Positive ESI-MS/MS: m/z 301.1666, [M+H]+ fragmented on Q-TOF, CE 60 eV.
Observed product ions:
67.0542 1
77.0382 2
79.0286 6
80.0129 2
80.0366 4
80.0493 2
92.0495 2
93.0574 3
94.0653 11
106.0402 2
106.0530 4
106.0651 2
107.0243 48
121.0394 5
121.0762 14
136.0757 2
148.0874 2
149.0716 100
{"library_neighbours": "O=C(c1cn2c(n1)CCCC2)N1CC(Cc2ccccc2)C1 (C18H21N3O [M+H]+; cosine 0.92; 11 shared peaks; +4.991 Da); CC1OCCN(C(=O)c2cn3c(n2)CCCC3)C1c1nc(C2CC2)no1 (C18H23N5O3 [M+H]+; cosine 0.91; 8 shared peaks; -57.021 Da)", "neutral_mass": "300.1586", "formula": "C16H20N4O2", "fragments": "149.0716 C8H9N2O+, 121.0762 C7H9N2+, 107.0243 C5H3N2O+, 94.0653 C6H8N+, 79.0286 C4H3N2+", "rdbe": "9", "smiles": "O=C(NC(CO)Cc1cccnc1)c1cn2c(n1)CCCC2", "name": "N-[1-hydroxy-3-(pyridin-3-yl)propan-2-yl]-5H,6H,7H,8H-imidazo[1,2-a]pyridine-2-carboxamide"}
